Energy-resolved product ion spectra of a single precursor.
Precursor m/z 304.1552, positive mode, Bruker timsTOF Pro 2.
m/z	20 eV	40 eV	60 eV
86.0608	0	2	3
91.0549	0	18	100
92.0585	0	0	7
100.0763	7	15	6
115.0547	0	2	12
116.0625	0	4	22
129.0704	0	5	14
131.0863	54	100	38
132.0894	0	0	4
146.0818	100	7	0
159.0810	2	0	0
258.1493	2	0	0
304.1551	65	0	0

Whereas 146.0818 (C6H12NO3+) is the most intense fragment under gentle conditions, 91.0549 (C7H7+) prevails under harsh ones.
Question: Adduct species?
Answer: [M+H]+
Question: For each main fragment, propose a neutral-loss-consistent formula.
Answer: 146.0818 C6H12NO3+; 131.0863 C10H11+; 129.0704 C10H9+; 116.0625 C9H8+; 115.0547 C9H7+; 100.0763 C5H10NO+; 91.0549 C7H7+
Question: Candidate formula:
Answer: C17H21NO4
Question: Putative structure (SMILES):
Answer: O=C(O)C1(OC)CCN(C(=O)C2CCc3ccccc3C2)C1
